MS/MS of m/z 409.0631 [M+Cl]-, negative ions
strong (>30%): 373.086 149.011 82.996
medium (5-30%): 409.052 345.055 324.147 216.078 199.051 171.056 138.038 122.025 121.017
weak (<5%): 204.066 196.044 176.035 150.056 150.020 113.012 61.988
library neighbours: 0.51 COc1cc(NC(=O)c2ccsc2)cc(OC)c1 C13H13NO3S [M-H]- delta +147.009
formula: C18H18N2O5S
neutral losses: ClH (hydrogen chloride) to 373.086
smiles: O=C(Nc1ccc2c(c1)OCCO2)C1COCC(=O)N1Cc1cccs1
instrument: Orbitrap ID-X, MSn scans merged into one pseudo-MS2
collision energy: merged NCE 15/20/40/60
